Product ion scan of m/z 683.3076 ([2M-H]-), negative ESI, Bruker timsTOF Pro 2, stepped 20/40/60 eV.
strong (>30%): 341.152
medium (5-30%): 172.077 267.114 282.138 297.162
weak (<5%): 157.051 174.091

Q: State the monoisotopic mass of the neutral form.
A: 342.1580
Q: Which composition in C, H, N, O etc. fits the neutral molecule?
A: C19H22N2O4
Q: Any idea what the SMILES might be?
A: COc1ccc2nc(C)c(C(=O)NC3(C(=O)O)CCCCC3)cc2c1
